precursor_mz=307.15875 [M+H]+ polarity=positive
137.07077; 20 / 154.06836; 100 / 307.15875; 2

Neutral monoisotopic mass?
306.1514
Formula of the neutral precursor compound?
C15H22N4OS
Which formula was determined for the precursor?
C15H23N4OS+
Q: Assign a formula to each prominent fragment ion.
154.06836 C8H12NS+; 137.07077 C7H9N2O+
Which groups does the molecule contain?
amide, pyrazole, thiazole
SMILES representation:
c1(C)nc(C(C)(C)NC(=O)c2c(C)nn(C)c2C)sc1C
MS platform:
Orbitrap ID-X
CE:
NCE 20
